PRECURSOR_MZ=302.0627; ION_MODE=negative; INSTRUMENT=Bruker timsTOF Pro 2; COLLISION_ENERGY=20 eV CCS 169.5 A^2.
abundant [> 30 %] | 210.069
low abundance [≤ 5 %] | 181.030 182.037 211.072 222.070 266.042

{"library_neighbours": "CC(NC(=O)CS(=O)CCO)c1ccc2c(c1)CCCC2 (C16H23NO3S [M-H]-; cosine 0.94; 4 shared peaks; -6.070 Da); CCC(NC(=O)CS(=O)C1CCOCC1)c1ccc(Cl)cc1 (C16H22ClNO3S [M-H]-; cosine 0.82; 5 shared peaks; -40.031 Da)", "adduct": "[M-H]-", "candidate_formulas": "C13H18ClNO3S (+1.3 ppm), C12H7F2N7O (+6.5 ppm), C9H22NO4PS2 (-9.3 ppm), C10H13F4NO5 (-9.9 ppm); 53 CHNOPSFCl formulas within 10 ppm", "formula": "C13H18ClNO3S", "fragments": "210.069 C11H13ClNO-", "smiles": "CCC(NC(=O)CS(=O)CCO)c1ccc(Cl)cc1"}
